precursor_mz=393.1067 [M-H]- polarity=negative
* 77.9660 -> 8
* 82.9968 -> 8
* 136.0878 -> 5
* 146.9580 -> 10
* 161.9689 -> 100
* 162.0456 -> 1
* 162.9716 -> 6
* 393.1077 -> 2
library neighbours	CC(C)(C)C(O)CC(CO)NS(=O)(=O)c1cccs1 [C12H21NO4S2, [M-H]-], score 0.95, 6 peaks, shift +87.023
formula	C17H22N4O3S2
fragments	161.9689 C4H4NO2S2-; 146.9580 C4H3O2S2-; 82.9968 C4H3S-
smiles	O=S(=O)(c1cccs1)N1CCC(C(=O)Nc2c3c(nn2C)CCC3)CC1
instrument	Bruker timsTOF Pro 2
collision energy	40 eV
ccs	187.2
